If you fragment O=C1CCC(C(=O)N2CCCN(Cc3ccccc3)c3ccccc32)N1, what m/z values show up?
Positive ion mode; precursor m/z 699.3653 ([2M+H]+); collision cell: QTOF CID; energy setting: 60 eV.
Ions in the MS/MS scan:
91.055 100
239.154 86
174.092 54
148.100 9
211.123 8
149.107 6
350.185 5
84.045 2
147.092 2
